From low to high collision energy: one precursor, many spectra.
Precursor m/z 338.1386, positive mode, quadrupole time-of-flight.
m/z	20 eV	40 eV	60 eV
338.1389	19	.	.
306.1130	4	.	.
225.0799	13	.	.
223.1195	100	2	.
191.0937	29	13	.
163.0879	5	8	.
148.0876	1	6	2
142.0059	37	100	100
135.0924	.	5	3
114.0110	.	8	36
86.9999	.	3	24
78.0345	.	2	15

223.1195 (C10H15N4O2+) rules the low-energy spectrum, and 142.0059 (C6H5ClNO+) rules the high-energy one.
ADDUCT: [M+H]+
FORMULA: C15H20ClN5O2
SMILES: COCc1n[nH]c(C2CCCCN2C(=O)c2cc(Cl)cn2C)n1
NAME: 1-(4-chloro-1-methyl-1H-pyrrole-2-carbonyl)-2-[3-(methoxymethyl)-1H-1,2,4-triazol-5-yl]piperidine
